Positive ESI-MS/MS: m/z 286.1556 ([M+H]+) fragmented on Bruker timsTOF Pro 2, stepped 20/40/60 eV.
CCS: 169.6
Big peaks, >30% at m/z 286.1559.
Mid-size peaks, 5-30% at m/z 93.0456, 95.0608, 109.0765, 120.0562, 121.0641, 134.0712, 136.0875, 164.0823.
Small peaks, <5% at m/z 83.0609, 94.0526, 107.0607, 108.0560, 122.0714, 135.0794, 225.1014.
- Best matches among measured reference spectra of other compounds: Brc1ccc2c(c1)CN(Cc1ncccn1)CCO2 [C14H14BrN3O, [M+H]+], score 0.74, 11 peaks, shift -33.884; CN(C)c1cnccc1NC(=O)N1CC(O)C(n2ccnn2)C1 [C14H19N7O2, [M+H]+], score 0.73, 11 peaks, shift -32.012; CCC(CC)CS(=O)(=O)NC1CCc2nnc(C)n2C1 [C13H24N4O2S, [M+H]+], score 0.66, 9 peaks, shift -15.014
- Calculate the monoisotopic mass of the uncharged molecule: 285.1477
- Which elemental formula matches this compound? C16H19N3O2
- What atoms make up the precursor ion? C16H20N3O2+
- Give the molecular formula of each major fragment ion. 136.0875 C7H10N3+, 134.0712 C7H8N3+, 121.0641 C8H9O+, 120.0562 C6H6N3+, 95.0608 C5H7N2+
- RDBE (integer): 9
- Structure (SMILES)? COc1cccc(C2CN(c3nccnc3C)CCO2)c1
